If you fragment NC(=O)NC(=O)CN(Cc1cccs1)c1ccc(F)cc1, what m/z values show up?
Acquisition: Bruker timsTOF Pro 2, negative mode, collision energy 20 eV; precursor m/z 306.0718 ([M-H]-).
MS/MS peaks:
above 30% of base peak: 263.0652 [C13H12FN2OS-], 306.0711 [C14H13FN3O2S-] | 5-30%: 150.0344, 184.0237, 280.0550 | below 5%: 162.0369 [C9H5FNO-]
